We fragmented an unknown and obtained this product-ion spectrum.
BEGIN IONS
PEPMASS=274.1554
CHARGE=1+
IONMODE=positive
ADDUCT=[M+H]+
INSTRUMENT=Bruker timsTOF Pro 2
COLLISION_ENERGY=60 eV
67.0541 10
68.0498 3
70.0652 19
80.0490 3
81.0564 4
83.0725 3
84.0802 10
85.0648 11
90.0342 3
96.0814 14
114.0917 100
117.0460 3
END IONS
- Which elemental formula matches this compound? C15H19N3O2
- Proposed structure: C1CC(CO)N(CCC(=O)Nc2ccc(C#N)cc2)C1
